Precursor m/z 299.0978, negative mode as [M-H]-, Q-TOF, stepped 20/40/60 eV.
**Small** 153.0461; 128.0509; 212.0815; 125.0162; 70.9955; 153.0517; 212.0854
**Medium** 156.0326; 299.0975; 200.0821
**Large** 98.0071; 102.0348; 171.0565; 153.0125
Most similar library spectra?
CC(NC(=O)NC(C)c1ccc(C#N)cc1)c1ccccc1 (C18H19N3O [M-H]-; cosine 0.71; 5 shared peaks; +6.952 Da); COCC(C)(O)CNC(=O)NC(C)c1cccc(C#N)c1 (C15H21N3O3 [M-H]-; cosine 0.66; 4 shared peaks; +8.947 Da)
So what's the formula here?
C15H16N4OS
List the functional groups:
nitrile; urea; benzene ring; thiazole
Output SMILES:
Cc1csc(CNC(=O)NC(C)c2ccc(C#N)cc2)n1
